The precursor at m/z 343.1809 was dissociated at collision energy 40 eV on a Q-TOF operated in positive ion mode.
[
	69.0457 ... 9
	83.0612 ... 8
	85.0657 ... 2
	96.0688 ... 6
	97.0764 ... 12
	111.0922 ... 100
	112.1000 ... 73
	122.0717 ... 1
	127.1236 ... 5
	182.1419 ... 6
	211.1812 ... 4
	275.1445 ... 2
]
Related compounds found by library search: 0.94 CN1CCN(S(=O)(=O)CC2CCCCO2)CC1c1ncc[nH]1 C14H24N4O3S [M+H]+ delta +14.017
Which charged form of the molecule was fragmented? [M+H]+
Possible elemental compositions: C15H23F5N2O (+1.7 ppm), C15H26N4O3S (+3.1 ppm), C19H28ClFO2 (-7.5 ppm), C17H27ClN2O3 (+7.6 ppm); 43 CHNOPSFCl formulas within 10 ppm
Which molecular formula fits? C15H26N4O3S
Assign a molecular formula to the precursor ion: C15H27N4O3S+
Exercise: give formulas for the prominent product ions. 112.1000 C6H12N2+; 111.0922 C6H11N2+; 97.0764 C5H9N2+; 96.0688 C5H8N2+; 83.0612 C4H7N2+; 69.0457 C3H5N2+
Proposed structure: CCN1CCN(S(=O)(=O)CC2CCCCO2)CC1c1ncc[nH]1
